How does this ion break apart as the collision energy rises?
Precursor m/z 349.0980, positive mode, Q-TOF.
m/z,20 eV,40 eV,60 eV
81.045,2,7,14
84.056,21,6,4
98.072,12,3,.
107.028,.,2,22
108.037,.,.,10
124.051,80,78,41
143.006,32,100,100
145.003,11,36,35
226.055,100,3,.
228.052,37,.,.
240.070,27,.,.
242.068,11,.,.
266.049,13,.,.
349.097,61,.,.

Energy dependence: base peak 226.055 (C10H10ClFN3+) at low CE -> 143.006 (C7H5ClF+) at high CE.
{"adduct": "[M+H]+", "formula": "C15H14ClFN6O", "smiles": "Cc1n[nH]cc1NC(=O)Nc1ccnn1Cc1ccc(Cl)c(F)c1"}
